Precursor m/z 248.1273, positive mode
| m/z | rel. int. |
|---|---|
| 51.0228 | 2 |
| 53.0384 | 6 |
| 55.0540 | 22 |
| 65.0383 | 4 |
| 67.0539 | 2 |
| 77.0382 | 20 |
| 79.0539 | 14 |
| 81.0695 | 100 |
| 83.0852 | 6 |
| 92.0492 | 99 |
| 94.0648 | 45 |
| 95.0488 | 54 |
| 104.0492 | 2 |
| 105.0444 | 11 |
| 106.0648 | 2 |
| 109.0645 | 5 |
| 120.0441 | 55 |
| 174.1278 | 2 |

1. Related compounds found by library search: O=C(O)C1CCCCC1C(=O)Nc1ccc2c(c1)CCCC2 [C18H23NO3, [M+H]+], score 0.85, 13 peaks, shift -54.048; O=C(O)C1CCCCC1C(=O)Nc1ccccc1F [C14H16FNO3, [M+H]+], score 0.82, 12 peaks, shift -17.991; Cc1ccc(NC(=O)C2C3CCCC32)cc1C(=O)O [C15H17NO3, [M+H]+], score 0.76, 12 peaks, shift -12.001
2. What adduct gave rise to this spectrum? [M+H]+
3. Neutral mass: 247.1208
4. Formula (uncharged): C14H17NO3
5. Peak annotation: 120.0441 C7H6NO+; 95.0488 C6H7O+; 94.0648 C6H8N+; 92.0492 C6H6N+; 81.0695 C6H9+; 79.0539 C6H7+; 77.0382 C6H5+; 55.0540 C4H7+
6. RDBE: 7
7. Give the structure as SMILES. O=C(O)C1CCCCC1C(=O)Nc1ccccc1
8. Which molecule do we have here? 2-(phenylcarbamoyl)cyclohexane-1-carboxylic Acid
9. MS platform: Orbitrap ID-X
10. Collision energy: NCE 60
